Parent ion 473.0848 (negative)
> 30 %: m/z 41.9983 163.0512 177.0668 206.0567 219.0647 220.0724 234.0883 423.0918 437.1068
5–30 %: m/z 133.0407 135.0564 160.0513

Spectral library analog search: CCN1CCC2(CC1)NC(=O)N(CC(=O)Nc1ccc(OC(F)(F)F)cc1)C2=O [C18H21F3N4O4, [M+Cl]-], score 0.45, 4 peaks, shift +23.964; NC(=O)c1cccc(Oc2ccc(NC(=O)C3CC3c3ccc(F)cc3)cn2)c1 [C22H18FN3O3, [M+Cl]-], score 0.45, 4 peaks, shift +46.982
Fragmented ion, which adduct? [M+Cl]-
Monoisotopic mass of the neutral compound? 438.1151
Which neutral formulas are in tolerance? C16H20FN8O2PS (+0.6 ppm), C19H17F3N4O5 (+0.7 ppm), C16H18F4N4O6 (-1.9 ppm), C15H25F3O9S (-4.0 ppm), C12H28FN4O6PS2 (-4.1 ppm); 147 CHNOPSFCl formulas within 5 ppm
Empirical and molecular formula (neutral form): C19H17F3N4O5
Which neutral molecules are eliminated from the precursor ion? ClH (hydrogen chloride) to 437.1068
Assigned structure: COc1c(C)cnc2c1c(=O)n(CC(=O)Nc1ccc(OC(F)(F)F)cc1)c(=O)n2C
Instrument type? Orbitrap ID-X, MSn scans merged into one pseudo-MS2
Energy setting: merged NCE 15/20/40/60
